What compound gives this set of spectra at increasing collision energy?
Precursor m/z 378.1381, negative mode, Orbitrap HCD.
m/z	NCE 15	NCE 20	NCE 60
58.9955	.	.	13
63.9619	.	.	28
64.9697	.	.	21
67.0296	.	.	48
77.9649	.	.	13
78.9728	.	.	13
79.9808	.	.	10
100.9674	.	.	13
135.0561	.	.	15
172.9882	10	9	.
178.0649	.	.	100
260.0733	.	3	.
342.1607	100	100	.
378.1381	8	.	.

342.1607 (C14H24N5O3S-) is most intense at low collision energy but is overtaken by 178.0649 (C5H12N3O2S-) at high collision energy.
1. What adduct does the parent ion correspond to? [M+Cl]-
2. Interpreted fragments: 342.1607 C14H24N5O3S-, 178.0649 C5H12N3O2S-, 135.0561 C7H7N2O-, 78.9728 HNO2S-, 77.9649 NO2S-, 67.0296 C3H3N2-, 64.9697 HO2S-, 63.9619 O2S-
3. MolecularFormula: C14H25N5O3S
4. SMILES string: CN1CCN(S(=O)(=O)NC2CC(Cn3cccn3)CC2O)CC1
